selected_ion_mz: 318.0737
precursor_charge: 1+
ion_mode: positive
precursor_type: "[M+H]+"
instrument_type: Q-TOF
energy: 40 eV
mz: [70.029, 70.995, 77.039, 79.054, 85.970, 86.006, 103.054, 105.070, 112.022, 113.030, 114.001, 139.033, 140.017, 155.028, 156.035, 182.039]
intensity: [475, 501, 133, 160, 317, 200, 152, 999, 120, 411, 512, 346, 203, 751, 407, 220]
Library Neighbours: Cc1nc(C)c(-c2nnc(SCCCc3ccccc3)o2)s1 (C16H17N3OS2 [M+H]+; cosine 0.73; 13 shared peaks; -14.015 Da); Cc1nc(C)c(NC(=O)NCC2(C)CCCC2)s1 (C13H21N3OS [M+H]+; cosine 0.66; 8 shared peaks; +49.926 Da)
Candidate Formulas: C12H16NO7P (0.0 ppm), C11H12FN3O7 (+1.6 ppm), C15H15N3OS2 (+2.4 ppm), C16H16NO2PS (+7.8 ppm); 66 CHNOPSFCl formulas within 10 ppm
Formula: C15H15N3OS2
Diagnostic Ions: 77.039 = phenyl
Smiles: Cc1nc(C)c(-c2nnc(SCCc3ccccc3)o2)s1
